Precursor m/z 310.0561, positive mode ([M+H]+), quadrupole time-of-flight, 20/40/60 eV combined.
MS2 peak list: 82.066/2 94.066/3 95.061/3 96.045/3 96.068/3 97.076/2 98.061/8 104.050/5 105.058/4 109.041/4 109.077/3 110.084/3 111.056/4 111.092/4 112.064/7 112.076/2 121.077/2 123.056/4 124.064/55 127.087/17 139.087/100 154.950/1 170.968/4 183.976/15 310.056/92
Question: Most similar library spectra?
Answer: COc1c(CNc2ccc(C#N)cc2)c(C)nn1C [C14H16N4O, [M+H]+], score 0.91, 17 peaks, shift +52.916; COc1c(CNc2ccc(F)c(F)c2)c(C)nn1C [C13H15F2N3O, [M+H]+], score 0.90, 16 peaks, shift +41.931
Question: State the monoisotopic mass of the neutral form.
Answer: 309.0477
Question: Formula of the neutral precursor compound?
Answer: C13H16BrN3O
Question: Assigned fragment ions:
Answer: 183.976 C7H7BrN+; 139.087 C7H11N2O+; 127.087 C6H11N2O+; 124.064 C6H8N2O+; 112.064 C5H8N2O+
Question: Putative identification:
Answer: 4-bromo-N-[(5-methoxy-1,3-dimethyl-1H-pyrazol-4-yl)methyl]aniline
Question: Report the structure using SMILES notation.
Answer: c1cc(NCc2c(C)nn(C)c2OC)ccc1Br
